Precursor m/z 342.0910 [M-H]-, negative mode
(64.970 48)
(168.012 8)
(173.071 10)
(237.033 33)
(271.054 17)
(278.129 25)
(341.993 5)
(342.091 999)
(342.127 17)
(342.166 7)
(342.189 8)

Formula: C17H17N3O3S
Fragments: 237.033 C10H9N2O3S-; 64.970 HO2S-
Smiles: CCc1nnc(-c2cccc(S(=O)(=O)NCc3ccccc3)c2)o1
Instrument: Orbitrap ID-X
Collision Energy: 20% (normalized)
